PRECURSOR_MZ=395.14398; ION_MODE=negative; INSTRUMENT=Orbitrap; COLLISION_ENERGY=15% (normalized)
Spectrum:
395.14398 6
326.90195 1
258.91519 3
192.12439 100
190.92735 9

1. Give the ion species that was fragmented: [M-H]-
2. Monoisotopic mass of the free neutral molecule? 396.1522
3. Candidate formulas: C15H24N8OS2 (-0.5 ppm), C11H21FN8O7 (-1.2 ppm), C17H19F3N6O2 (-2.3 ppm), C14H28F3O7P (-3.1 ppm); 67 CHNOPSFCl formulas within 5 ppm
4. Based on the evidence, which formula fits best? C17H19F3N6O2
5. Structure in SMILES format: CN1CCN(c2cc(NC(=O)Nc3ccc(OC(F)(F)F)cc3)ncn2)CC1
